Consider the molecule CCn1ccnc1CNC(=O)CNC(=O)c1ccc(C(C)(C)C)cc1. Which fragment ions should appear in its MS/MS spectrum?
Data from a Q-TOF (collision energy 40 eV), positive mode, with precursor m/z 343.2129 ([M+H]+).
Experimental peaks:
high (>30%) | 161.097 [C11H13O+]; 109.076 [C6H9N2+]
mid (5-30%) | 146.073 [C8H8N3+]
low (<5%) | 126.103 [C6H12N3+]; 81.046 [C4H5N2+]; 133.102 [C10H13+]; 105.070
